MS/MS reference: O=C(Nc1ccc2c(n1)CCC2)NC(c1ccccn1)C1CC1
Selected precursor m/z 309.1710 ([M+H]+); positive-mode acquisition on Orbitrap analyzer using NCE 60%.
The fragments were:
91.0541;59
117.0572;284 C8H7N+
130.0651;178 C9H8N+
132.0807;321 C9H10N+
135.0916;21 C8H11N2+
136.0757;693
161.0709;1000 C9H9N2O+
